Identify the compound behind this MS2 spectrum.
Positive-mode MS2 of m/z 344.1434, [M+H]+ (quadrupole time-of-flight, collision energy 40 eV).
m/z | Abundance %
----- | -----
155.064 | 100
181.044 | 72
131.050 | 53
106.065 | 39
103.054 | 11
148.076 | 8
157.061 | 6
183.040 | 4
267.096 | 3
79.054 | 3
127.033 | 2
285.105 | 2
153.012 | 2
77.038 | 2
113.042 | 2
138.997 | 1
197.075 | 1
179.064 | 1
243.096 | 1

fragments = 181.044 C8H9N2OS+; 155.064 C7H11N2S+; 131.050 C9H7O+; 106.065 C7H8N+; 103.054 C8H7+
formula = C18H21N3O2S
groups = amide, benzene ring, thiazole
smiles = CC(=O)NC(CC(=O)Nc1nc2c(s1)CCCC2)c1ccccc1
